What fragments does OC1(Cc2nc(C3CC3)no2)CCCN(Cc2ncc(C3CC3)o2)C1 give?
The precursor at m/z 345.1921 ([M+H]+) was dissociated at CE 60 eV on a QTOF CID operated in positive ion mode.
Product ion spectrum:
67.0553 8
94.0657 5
96.0814 27
108.0814 5
110.0968 18
112.0762 100
122.0605 8
126.0919 4
